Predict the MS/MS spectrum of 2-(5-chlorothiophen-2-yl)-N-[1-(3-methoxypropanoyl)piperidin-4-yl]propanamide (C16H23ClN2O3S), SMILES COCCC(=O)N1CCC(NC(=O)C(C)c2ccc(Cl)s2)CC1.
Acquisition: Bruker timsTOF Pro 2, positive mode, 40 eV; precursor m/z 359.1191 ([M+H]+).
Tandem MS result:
| m/z | rel. int. | ion |
|---|---|---|
| 82.0660 | 4 | C5H8N+ |
| 84.0815 | 76 | C5H10N+ |
| 101.1077 | 4 | C5H13N2+ |
| 109.0117 | 3 | C6H5S+ |
| 110.0187 | 4 | C6H6S+ |
| 127.0873 | 7 | C6H11N2O+ |
| 138.0919 | 6 | C8H12NO+ |
| 144.9877 | 100 | C6H6ClS+ |
| 155.1187 | 4 | C8H15N2O+ |
| 190.0095 | 5 | C7H9ClNOS+ |
| 256.0572 | 15 | C12H15ClNOS+ |
| 273.0831 | 24 | C12H18ClN2OS+ |
| 299.0621 | 4 | C13H16ClN2O2S+ |
| 327.0932 | 8 | C15H20ClN2O2S+ |
